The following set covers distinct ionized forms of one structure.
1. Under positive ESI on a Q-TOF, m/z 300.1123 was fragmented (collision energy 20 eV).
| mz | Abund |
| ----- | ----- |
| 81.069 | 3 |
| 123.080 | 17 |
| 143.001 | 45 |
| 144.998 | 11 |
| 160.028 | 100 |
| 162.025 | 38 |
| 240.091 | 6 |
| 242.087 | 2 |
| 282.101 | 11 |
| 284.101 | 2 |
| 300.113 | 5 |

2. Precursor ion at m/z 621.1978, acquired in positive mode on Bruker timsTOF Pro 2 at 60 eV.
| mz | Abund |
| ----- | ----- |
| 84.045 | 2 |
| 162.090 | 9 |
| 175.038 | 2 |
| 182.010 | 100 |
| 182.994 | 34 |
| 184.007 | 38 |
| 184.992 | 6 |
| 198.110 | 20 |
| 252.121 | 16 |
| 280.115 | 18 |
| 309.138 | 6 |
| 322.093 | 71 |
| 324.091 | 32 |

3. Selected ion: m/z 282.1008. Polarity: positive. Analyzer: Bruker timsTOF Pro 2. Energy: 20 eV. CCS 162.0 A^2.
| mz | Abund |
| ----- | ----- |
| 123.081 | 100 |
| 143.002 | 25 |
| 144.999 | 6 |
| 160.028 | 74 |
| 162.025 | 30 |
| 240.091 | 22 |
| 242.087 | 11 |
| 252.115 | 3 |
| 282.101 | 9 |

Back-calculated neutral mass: 299.1050 from 300.1123 as [M+H]+, 299.1043 from 621.1978 as [2M+Na]+, 299.1041 from 282.1008 as [M+H-H2O]+.
formula	C13H18ClN3O3
fragments	from the [M+H]+ precursor, 282.101 C13H17ClN3O2+, 240.091 C11H15ClN3O+, 160.028 C5H7ClN3O+, 143.001 C5H4ClN2O+, 123.080 C8H11O+
smiles	Cn1cc(Cl)c(C(=O)NC2(CC(=O)O)CCCCC2)n1
name	2-[1-(4-chloro-1-methyl-1H-pyrazole-3-amido)cyclohexyl]acetic acid
